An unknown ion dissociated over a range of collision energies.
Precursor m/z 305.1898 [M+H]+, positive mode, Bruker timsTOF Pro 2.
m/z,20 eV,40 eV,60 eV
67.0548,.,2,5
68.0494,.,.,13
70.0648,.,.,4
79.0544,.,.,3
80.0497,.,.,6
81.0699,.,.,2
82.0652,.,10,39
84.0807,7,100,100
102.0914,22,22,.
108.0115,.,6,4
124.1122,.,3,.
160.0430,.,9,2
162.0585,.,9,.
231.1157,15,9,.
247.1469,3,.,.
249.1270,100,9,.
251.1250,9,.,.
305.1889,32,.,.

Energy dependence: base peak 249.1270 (C10H21N2O3S+) at low CE -> 84.0807 (C5H10N+) at high CE.
{"fragments": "249.1270 C10H21N2O3S+, 231.1157 C10H19N2O2S+, 102.0914 C5H12NO+, 84.0807 C5H10N+, 82.0652 C5H8N+, 68.0494 C4H6N+", "formula": "C14H28N2O3S", "smiles": "CC1(C)CC(NCC2CCN(S(C)(=O)=O)C2)C(C)(C)O1"}
